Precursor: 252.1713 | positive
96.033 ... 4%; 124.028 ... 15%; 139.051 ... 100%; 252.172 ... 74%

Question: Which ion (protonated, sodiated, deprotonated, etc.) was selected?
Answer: [M+H]+
Question: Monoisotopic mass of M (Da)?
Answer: 251.1634
Question: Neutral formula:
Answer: C13H21N3O2
Question: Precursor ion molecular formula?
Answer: C13H22N3O2+
Question: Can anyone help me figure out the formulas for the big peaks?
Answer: 139.051 C6H7N2O2+; 124.028 C5H4N2O2+; 96.033 C4H4N2O+
Question: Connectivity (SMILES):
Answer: COc1cc(C(=O)N2CC(C(C)(C)C)C2)nn1C
Question: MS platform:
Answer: Bruker timsTOF Pro 2
Question: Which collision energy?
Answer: stepped 20/40/60 eV
Question: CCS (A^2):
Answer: 160.5
